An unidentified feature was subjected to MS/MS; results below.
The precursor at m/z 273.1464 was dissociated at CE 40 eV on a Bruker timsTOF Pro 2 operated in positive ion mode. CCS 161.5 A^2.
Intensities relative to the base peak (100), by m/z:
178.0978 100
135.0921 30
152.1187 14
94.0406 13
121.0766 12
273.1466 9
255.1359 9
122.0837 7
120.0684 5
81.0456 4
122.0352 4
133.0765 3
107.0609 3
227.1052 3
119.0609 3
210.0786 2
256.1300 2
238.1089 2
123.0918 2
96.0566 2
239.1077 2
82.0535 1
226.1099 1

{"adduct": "[M+H]+", "formula": "C13H16N6O", "groups": "amide; imidazole", "smiles": "Nc1nccnc1C(=O)NCC1CCn2ccnc2C1"}
